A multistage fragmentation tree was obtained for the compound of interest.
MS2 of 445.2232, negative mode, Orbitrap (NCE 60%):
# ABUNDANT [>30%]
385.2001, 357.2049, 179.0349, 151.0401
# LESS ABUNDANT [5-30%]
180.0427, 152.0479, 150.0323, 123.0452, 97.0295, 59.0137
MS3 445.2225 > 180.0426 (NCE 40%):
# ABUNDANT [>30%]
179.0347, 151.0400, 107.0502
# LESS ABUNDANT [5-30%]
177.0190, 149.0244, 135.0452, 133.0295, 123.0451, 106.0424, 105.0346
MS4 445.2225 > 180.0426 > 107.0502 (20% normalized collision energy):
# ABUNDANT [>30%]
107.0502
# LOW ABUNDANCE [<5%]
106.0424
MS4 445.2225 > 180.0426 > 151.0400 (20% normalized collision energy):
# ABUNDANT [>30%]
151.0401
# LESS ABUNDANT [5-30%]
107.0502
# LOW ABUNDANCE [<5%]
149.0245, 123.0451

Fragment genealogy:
C25H33O7- -(C16H25O3)-> C9H8O4- -(C2HO3)-> C7H7O-
C25H33O7- -(C16H25O3)-> C9H8O4- -(CHO)-> C8H7O3-
Adduct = [M-H]-
Formula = C25H34O7
Class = Benzofurans
Smiles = CC(=O)OC1C(O)CC2(C)C(CCC(C)C23Cc2c(O)cc(CO)c(C=O)c2O3)C1(C)C
Main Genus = Stachybotrys
